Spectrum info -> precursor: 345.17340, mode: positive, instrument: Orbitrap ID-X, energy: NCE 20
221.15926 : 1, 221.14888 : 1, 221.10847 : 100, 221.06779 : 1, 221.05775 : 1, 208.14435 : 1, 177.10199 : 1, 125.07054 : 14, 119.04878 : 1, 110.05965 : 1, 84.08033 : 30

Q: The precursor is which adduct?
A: [M+H]+
Q: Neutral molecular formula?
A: C18H21FN4O2
Q: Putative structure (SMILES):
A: Cc1cc(OC2CCCN(C(=O)Nc3ccc(F)cc3)C2)nc(C)n1
